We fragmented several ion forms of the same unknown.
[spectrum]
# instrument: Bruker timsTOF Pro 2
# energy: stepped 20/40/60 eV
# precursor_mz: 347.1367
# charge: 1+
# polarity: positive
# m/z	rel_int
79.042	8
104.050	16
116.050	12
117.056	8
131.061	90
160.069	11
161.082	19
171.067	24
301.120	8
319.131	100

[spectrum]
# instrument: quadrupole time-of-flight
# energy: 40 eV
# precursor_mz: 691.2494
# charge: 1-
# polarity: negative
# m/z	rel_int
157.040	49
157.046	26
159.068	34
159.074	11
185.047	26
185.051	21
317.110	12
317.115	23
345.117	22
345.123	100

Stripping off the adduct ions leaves 346.1294 from 347.1367 as [M+H]+; 346.1283 from 691.2494 as [2M-H]-.
Question: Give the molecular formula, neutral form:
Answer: C17H14N8O
Question: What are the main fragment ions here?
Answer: from the [M+H]+ precursor, 171.067 C9H7N4+; 161.082 C8H9N4+; 117.056 C8H7N+; 116.050 C8H6N+; 104.050 C7H6N+
Question: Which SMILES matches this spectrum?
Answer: c1cc(-c2cc(NC(=O)Cc3ccc(-n4cnnn4)cc3)[nH]n2)ccn1
